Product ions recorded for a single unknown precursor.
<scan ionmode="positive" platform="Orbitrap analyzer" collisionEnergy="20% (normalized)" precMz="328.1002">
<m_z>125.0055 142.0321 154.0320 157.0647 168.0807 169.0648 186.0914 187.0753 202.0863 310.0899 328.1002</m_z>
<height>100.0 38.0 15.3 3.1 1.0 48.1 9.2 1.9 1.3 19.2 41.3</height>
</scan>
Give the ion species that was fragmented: [M+H]+. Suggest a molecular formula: C18H17NO3S. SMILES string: c1(C(=O)N2CCC3(CC2)OC(=O)c2ccccc23)cc(C)cs1.
